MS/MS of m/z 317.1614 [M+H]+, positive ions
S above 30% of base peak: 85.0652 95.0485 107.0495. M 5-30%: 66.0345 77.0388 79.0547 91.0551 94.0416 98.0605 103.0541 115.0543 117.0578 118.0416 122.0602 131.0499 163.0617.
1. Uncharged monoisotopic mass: 316.1535
2. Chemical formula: C16H20N4O3
3. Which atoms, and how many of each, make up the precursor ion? C16H21N4O3+
4. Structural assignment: COC1(C(=O)NCc2nc(COc3ccccc3)n[nH]2)CCC1
5. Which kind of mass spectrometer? Bruker timsTOF Pro 2
6. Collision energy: 60 eV
7. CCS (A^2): 181.6
